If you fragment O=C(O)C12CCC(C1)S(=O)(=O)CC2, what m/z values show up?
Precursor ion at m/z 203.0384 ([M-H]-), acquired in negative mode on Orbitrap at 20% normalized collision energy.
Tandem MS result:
large (>30%)	139.076 203.037
medium (5-30%)	63.962 159.048
small (<5%)	64.970 78.985
